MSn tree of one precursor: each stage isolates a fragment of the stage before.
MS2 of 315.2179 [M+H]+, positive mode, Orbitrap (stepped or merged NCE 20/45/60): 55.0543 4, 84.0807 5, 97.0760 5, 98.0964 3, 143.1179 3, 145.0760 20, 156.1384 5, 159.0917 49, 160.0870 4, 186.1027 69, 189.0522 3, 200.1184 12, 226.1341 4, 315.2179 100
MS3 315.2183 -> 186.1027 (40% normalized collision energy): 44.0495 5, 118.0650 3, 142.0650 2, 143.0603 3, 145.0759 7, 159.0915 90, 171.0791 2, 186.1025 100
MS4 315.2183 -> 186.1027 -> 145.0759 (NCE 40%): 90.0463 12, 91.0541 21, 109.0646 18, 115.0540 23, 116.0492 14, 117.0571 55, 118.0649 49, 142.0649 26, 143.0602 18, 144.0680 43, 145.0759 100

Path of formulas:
C18H27N4O+ -(C7H15NO)-> C11H12N3+ -(C2H3N)-> C9H9N2+
What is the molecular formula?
C18H26N4O
Which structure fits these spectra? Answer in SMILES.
Cc1ccc2ncnc(N3CCN(CC(C)(C)O)CC3C)c2c1
